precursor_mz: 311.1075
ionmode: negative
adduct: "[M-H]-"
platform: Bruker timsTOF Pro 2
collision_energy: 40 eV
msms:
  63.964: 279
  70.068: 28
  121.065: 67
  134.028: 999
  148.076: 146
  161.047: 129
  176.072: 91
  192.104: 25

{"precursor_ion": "C14H19N2O4S-", "formula": "C14H20N2O4S", "rdbe": "6", "groups": "methoxy; urea; benzene ring", "smiles": "COc1cc(C)cc(CNC(=O)N2CCS(=O)(=O)CC2)c1"}
